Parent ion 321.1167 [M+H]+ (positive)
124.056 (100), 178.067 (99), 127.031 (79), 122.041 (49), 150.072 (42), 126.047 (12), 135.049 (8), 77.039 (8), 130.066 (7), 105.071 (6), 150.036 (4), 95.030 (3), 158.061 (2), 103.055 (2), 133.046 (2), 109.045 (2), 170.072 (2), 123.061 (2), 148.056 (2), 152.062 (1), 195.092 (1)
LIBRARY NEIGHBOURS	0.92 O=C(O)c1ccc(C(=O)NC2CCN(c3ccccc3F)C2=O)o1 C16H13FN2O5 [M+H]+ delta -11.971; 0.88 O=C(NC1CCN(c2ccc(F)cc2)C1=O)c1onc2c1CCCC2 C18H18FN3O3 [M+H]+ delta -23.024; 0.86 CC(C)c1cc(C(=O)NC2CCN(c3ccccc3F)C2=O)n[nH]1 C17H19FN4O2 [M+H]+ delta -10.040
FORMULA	C15H14F2N4O2
FRAGMENTS	127.031 C5H4FN2O+, 77.039 C6H5+
DIAGNOSTIC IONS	77.039 = phenyl
SMILES	Cc1[nH]nc(C(=O)NC2CCN(c3ccccc3F)C2=O)c1F
INSTRUMENT	Bruker timsTOF Pro 2
COLLISION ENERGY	40 eV
CCS	171.3
